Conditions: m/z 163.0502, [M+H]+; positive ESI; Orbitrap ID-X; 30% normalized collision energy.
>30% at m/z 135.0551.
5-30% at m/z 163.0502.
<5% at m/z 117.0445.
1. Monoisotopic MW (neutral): 162.0429
2. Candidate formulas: C8H6N2O2 (0.0 ppm)
3. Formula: C8H6N2O2
4. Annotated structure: O=C(O)c1ccc2[nH]ccc2n1
